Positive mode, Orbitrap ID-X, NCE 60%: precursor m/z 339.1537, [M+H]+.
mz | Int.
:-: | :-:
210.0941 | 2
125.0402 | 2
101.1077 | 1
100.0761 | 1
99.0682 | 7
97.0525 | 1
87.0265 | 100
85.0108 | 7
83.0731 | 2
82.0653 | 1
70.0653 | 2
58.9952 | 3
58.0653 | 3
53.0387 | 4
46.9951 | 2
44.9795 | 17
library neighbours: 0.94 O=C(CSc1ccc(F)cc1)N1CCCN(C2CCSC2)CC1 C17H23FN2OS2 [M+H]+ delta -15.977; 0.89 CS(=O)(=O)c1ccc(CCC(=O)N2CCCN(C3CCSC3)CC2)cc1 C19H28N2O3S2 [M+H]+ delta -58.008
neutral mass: 338.1464
formula: C17H23FN2O2S
smiles: O=C(COc1ccccc1F)N1CCCN(C2CCSC2)CC1
